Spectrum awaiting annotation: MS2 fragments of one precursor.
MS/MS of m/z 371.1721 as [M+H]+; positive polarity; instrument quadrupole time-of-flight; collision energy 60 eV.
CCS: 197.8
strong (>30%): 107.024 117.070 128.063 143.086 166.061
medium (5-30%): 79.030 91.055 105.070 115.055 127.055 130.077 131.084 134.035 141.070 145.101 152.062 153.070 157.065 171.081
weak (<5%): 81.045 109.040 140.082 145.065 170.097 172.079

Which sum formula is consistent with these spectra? C19H22N4O4
Structure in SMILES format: COCc1cc(NC(=O)N2CCC(c3ccccc3C(=O)O)CC2)ncn1
Name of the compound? 2-(1-{[6-(methoxymethyl)pyrimidin-4-yl]carbamoyl}piperidin-4-yl)benzoic acid
